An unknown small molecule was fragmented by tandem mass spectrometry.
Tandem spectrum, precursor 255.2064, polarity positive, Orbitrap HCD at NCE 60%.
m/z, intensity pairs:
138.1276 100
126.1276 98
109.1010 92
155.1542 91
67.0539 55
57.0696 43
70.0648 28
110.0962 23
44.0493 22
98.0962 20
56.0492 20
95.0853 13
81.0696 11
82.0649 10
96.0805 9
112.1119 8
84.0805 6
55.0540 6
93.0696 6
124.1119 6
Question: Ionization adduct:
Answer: [M+H]+
Question: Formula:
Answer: C14H26N2O2
Question: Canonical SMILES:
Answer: CC(C)(C)OC(=O)N1CCCC2(CCNCC2)C1
